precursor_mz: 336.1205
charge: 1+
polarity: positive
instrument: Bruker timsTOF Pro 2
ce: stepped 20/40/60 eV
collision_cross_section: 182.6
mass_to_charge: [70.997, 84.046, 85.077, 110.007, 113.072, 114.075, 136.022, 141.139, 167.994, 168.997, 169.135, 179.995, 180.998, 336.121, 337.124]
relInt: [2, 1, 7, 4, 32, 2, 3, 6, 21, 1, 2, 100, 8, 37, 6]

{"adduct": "[M+H]+", "candidate_formulas": "C16H21N3OS2 (+1.8 ppm), C9H19F2N3O8 (-2.4 ppm), C21H15F2NO (+3.1 ppm), C10H23FNO8P (-3.9 ppm); 66 CHNOPSFCl formulas within 10 ppm", "formula": "C16H21N3OS2", "fragments": "179.995 C8H6NS2+; 167.994 C7H6NS2+; 141.139 C8H17N2+; 113.072 C5H9N2O+; 110.007 C5H4NS+; 85.077 C4H9N2+", "smiles": "CC(C)CC1C(=O)NCCN1Cc1cnc(-c2cccs2)s1", "name": "3-(2-methylpropyl)-4-{[2-(thiophen-2-yl)-1,3-thiazol-5-yl]methyl}piperazin-2-one"}
